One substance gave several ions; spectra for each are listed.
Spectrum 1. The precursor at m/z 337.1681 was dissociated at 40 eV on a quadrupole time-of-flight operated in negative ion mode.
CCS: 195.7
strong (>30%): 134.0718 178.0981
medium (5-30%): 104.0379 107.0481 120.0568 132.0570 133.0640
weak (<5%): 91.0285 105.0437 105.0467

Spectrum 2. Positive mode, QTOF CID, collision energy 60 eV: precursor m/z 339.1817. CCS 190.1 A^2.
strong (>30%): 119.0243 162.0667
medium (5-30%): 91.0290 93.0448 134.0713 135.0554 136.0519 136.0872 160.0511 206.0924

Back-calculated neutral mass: 338.1754 from 337.1681 as [M-H]-, 338.1744 from 339.1817 as [M+H]+.
Provide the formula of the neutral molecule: C19H22N4O2. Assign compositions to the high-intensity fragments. from the [M+H]+ precursor, 206.0924 C10H12N3O2+; 162.0667 C8H8N3O+; 160.0511 C8H6N3O+; 135.0554 C7H7N2O+; 119.0243 C6H3N2O+. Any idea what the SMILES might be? O=C(Nc1ccc(N2CCOCC2)nc1)NC1CCc2ccccc21.
